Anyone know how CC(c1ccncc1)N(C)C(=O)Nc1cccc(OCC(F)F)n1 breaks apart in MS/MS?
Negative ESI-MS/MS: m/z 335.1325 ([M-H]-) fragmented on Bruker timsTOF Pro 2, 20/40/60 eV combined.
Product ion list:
78.036[17]; 92.015[7] = C5H2NO-; 93.046[13] = C5H5N2-; 133.041[48]; 153.047[4] = C7H6FN2O-;
173.054[16] = C7H7F2N2O-; 199.033[6] = C8H5F2N2O2-; 295.121[28] = C16H15N4O2-; 315.127[9] = C16H16FN4O2-; 335.133[100] = C16H17F2N4O2-
Ion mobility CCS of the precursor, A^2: 180.6
